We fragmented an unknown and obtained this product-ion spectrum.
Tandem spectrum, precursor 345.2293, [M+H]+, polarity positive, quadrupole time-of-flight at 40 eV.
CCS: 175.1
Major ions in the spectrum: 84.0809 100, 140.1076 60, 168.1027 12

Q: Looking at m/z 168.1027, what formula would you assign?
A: C9H14NO2+
Q: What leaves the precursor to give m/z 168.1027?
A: C10H15N3
Q: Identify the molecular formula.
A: C19H28N4O2
Q: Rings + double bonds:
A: 8
Q: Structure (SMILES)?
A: CCC(=O)N1CCCCC1C(=O)N1CCCN(c2ccccn2)CC1
